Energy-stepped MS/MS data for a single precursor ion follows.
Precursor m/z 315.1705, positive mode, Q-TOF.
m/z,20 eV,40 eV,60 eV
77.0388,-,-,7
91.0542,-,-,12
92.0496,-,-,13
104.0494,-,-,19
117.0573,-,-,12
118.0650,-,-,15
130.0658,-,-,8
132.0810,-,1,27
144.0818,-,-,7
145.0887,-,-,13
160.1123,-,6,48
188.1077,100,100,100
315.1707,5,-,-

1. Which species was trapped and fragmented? [M+H-NH3]+
2. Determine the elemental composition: C18H25N3O3
3. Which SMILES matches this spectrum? COC1CC(C(N)=O)N(C(=O)c2ccc(N3CCCCC3)cc2)C1
4. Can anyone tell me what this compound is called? (2S,4S)-4-methoxy-1-[4-(piperidin-1-yl)benzoyl]pyrrolidine-2-carboxamide
